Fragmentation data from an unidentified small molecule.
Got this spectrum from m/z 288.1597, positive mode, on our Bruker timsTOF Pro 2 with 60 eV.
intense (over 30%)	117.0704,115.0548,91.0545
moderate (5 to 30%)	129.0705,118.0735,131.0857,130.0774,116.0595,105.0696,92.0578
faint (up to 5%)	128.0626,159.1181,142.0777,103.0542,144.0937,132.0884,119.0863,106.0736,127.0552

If [M+H]+ is correct, the neutral compound is 288.1597 - 1.0073 = 287.1524 Da.
16 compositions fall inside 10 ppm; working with C17H21NO3 (+1.0 ppm; RDBE 8).
Interpretation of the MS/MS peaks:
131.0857 C10H11+, loss of C7H11NO3
129.0705 C10H9+, loss of C7H13NO3
128.0626 C10H8+, loss of C7H14NO3
117.0704 C9H9+, loss of C8H13NO3
115.0548 C9H7+, loss of C8H15NO3
105.0696 C8H9+, loss of C9H13NO3
91.0545 C7H7+, loss of C10H15NO3; benzyl/tropylium
Conclusion: 1-(4,4-dimethyl-1,2,3,4-tetrahydronaphthalene-1-amido)cyclopropane-1-carboxylic acid, C17H21NO3, CC1(C)CCC(C(=O)NC2(C(=O)O)CC2)c2ccccc21.
